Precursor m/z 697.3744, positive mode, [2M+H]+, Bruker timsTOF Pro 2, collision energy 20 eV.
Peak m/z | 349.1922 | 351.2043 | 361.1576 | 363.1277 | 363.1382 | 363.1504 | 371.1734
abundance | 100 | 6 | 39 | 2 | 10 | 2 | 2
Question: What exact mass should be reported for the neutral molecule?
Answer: 348.1838
Question: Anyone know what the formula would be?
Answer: C22H24N2O2
Question: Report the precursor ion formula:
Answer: C44H49N4O4+
Question: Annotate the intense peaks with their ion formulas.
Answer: 349.1922 C22H25N2O2+
